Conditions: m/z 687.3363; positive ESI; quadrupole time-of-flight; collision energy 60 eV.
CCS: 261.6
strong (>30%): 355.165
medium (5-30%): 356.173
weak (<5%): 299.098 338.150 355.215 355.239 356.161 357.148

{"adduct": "[2M+Na]+", "formula": "C18H24N2O4"}
